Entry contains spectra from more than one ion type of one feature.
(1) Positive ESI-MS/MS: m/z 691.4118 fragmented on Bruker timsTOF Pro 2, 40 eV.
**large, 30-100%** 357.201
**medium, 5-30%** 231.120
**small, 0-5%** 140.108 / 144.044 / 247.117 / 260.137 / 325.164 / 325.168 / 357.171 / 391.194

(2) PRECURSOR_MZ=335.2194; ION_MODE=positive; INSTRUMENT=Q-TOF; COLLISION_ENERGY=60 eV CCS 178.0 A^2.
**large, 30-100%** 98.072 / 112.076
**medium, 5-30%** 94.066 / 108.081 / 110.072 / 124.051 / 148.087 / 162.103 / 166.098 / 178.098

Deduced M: 334.2113 from 691.4118 as [2M+Na]+; 334.2121 from 335.2194 as [M+H]+.
Formula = C16H26N6O2
Fragments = from the [M+H]+ precursor, 166.098 C8H12N3O+; 148.087 C8H10N3+; 124.051 C5H6N3O+; 112.076 C6H10NO+; 98.072 C4H8N3+
Smiles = Cn1cnnc1CC1(O)CCCN(Cc2nc(C(C)(C)C)no2)C1
Name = 1-[(3-tert-butyl-1,2,4-oxadiazol-5-yl)methyl]-3-[(4-methyl-4H-1,2,4-triazol-3-yl)methyl]piperidin-3-ol
